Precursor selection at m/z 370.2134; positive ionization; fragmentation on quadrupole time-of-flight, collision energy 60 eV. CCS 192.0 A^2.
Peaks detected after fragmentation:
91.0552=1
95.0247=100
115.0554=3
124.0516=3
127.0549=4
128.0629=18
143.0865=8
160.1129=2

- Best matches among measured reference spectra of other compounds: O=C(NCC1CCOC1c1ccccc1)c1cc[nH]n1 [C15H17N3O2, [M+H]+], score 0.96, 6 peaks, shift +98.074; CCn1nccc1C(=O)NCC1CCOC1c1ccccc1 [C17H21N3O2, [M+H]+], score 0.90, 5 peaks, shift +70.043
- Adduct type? [M+H]+
- Candidate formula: C21H27N3O3
- Peak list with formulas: 143.0865 C11H11+, 128.0629 C10H8+, 95.0247 C4H3N2O+
- Substance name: 1-[1-(pentan-3-yl)-1H-pyrazole-5-carbonyl]-4-phenylpiperidine-4-carboxylic acid
- SMILES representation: CCC(CC)n1nccc1C(=O)N1CCC(C(=O)O)(c2ccccc2)CC1
